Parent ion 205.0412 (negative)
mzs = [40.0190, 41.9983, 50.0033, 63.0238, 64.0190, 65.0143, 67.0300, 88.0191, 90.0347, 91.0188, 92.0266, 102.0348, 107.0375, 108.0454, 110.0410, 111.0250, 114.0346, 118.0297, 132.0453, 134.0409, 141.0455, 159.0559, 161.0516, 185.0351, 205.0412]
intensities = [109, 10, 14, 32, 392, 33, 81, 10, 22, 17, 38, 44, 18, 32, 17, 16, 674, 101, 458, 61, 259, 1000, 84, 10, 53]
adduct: [M-H]-
neutral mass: 206.0492
formula: C10H7FN2O2
precursor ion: C10H6FN2O2-
fragments: 161.0516 C9H6FN2-, 141.0455 C9H5N2-, 92.0266 C6H4O-, 67.0300 C3H3N2-, 65.0143 C3HN2-
smiles: O=C(O)c1ccc(-n2cccn2)c(F)c1
instrument: Orbitrap ID-X, MSn scans merged into one pseudo-MS2
collision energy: merged NCE 15/20/30/40/60
